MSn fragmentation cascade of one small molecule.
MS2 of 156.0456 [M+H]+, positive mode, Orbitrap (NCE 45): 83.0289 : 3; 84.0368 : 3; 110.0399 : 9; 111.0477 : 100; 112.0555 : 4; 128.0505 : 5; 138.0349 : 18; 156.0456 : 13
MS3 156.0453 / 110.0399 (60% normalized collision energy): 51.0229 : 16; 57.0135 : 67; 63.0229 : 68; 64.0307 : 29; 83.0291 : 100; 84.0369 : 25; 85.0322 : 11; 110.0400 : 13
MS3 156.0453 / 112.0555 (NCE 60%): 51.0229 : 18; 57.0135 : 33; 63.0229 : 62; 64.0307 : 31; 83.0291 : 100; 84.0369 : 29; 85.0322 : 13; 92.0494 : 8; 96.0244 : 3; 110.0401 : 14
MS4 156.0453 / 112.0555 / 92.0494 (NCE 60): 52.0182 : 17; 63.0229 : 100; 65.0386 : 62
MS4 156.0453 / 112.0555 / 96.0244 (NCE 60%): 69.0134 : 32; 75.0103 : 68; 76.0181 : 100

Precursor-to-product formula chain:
C7H7FNO2+, minus CH2O2 gives C6H5FN+
C7H7FNO2+, minus CO2 gives C6H7FN+, minus FH gives C6H6N+
C7H7FNO2+, minus CO2 gives C6H7FN+, minus CH4 gives C5H3FN+
FORMULA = C7H6FNO2
SMILES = O=C(O)Cc1cncc(F)c1
